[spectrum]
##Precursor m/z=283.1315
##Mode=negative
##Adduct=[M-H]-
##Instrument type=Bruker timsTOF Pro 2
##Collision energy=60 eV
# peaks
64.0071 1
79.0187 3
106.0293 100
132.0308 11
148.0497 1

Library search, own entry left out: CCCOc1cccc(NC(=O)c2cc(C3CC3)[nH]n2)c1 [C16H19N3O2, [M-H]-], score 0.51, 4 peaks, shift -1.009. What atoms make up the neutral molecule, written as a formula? C14H16N6O. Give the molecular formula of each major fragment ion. 132.0308 C5H2N5-. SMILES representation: COCc1ccc(CNc2nc(N)nc3nc[nH]c23)cc1.
